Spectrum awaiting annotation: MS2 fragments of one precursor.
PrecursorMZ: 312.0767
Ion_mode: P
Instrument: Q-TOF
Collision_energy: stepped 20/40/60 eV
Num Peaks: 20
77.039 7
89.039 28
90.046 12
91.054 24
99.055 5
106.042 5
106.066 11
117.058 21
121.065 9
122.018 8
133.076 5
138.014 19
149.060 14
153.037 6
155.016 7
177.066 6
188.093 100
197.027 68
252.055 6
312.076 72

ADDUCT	[M+H]+
FORMULA	C11H13N5O4S
SMILES	COC(=O)Cc1ccc(S(=O)(=O)Nc2nnn(C)n2)cc1
